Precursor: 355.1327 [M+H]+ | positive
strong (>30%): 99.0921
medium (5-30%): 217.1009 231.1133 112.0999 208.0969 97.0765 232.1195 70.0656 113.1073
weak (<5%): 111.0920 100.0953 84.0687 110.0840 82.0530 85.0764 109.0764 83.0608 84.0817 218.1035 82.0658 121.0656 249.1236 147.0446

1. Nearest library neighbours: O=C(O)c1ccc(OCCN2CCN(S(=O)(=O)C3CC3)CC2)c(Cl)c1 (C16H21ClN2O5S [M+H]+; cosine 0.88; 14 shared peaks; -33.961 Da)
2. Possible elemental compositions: C13H24Cl2F4N2 (+0.4 ppm), C15H28FO2PS2 (+0.5 ppm), C16H22N2O5S (+1.4 ppm), C17H15FN6O2 (+3.9 ppm), C13H21ClF2N4O3 (-4.5 ppm); 90 CHNOPSFCl formulas within 10 ppm
3. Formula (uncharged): C16H22N2O5S
4. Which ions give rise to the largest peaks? 231.1133 C13H15N2O2+, 217.1009 C9H17N2O2S+, 99.0921 C5H11N2+
5. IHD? 7
6. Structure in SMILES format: C1CC1S(=O)(=O)N1CCN(CCOc2cccc(C(=O)O)c2)CC1
7. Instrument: Bruker timsTOF Pro 2
8. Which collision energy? 40 eV
9. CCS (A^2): 184.1
